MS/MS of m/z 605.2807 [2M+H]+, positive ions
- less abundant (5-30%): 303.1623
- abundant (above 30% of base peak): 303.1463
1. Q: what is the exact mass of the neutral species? 302.1379
2. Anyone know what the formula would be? C15H18N4O3
3. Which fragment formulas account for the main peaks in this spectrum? 303.1463 C15H19N4O3+
4. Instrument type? Bruker timsTOF Pro 2
5. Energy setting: 20 eV
6. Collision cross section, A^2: 236.4
